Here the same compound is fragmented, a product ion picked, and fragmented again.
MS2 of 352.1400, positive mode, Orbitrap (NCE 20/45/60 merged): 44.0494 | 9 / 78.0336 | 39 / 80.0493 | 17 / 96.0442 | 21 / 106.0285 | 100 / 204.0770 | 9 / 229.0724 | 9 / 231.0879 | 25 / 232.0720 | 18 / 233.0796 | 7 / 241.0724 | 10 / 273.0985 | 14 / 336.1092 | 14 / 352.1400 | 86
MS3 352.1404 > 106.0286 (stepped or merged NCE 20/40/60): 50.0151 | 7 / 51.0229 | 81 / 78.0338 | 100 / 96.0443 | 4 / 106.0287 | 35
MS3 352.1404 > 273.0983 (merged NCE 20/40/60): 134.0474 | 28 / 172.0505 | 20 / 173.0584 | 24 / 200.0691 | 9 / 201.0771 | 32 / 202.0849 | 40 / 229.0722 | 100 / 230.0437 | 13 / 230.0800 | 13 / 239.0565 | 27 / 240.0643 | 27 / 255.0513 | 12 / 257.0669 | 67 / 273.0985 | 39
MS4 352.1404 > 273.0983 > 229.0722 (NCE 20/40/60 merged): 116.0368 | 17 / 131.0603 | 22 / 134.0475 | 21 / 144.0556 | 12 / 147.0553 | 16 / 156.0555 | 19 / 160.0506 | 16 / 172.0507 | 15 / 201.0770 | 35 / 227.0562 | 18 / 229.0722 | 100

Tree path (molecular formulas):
C18H18N5O3+ -(C12H14N4O2)-> C6H4NO+
C18H18N5O3+ -(C5H5N)-> C13H13N4O3+ -(C2H4O)-> C11H9N4O2+
Adduct: [M+H]+
Formula: C18H17N5O3
Smiles: COc1ccc2c3n(c(=NC(=O)c4cccnc4)nc2c1OC)CCN3
Name: PIK-90
